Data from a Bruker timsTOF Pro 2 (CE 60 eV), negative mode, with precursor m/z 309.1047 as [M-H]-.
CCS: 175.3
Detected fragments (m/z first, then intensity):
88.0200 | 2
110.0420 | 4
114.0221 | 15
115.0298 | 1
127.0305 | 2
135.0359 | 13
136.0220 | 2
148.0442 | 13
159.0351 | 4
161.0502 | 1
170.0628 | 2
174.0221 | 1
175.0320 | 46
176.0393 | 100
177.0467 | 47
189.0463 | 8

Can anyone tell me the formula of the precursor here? C18H14FN2O2-. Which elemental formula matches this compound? C18H15FN2O2. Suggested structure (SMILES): O=c1[nH]c(CCc2ccc3c(c2)CCO3)nc2cc(F)ccc12.
